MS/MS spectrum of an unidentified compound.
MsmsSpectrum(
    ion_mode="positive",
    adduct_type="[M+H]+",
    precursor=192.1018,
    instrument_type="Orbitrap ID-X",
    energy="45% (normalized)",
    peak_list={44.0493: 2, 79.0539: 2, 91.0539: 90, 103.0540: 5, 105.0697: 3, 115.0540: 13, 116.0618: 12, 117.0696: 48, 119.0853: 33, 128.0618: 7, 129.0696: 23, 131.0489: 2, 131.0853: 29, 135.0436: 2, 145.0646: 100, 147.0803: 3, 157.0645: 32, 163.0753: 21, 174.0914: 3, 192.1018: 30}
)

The [M+H]+ assignment implies a neutral mass of 192.1018 - 1.0073 = 191.0945 Da.
With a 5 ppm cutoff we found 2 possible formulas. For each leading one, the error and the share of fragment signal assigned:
C11H13NO2 -0.6 ppm, 93%
C6H14ClN5 +3.9 ppm, 0%
Fragment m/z 145.0646 (C10H9O+) is derivable from C11H13NO2 only; C6H14ClN5 lacks the atoms for it.
Consensus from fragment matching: C11H13NO2 (-0.6 ppm error, RDBE 6).
How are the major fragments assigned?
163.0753 C10H11O2+, loss of CH3N
157.0645 C11H9O+, loss of H5NO
145.0646 C10H9O+, loss of CH5NO
131.0853 C10H11+, loss of CH3NO2
129.0696 C10H9+, loss of CH5NO2
119.0853 C9H11+, loss of C2H3NO2
117.0696 C9H9+, loss of C2H5NO2
115.0540 C9H7+, loss of C2H7NO2
91.0539 C7H7+, loss of C4H7NO2; benzyl/tropylium
Our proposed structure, O=C(O)c1ccc2c(c1)CCNCC2, matches the formula C11H13NO2.
